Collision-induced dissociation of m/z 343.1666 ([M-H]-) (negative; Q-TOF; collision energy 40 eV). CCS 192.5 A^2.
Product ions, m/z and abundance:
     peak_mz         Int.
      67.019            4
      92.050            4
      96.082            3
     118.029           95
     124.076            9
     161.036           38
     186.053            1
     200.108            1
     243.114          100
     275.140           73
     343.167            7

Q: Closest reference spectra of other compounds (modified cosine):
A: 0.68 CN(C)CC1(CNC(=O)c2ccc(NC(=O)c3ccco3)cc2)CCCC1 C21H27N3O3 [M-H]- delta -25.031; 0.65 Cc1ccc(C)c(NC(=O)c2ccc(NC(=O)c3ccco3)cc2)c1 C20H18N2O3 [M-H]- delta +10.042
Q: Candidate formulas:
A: C11H26ClFN6O3 (-0.1 ppm), C19H24N2O4 (+0.8 ppm), C13H30Cl2N4O2 (-2.0 ppm), C9H25FN8O3S (-4.5 ppm), C18H29ClO4 (-4.5 ppm); 52 CHNOPSFCl formulas within 10 ppm
Q: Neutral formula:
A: C19H24N2O4
Q: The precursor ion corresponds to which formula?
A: C19H23N2O4-
Q: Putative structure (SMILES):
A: CCC(CC)(CNC(=O)c1cccc(NC(=O)c2ccco2)c1)OC
Q: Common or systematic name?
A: N-{3-[(2-ethyl-2-methoxybutyl)carbamoyl]phenyl}furan-2-carboxamide
